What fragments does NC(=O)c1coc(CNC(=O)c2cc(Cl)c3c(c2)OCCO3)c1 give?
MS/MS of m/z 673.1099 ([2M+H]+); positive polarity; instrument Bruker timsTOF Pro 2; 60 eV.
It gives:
- tall, above 30% of base peak: 197.0005 [C9H6ClO3+], 124.0396 [C6H6NO2+]
- medium, 5-30%: 97.0287 [C5H5O2+]
- short, below 5%: 107.0133 [C6H3O2+], 320.0327 [C15H11ClNO5+], 112.0388 [C5H6NO2+], 95.0124 [C5H3O2+]
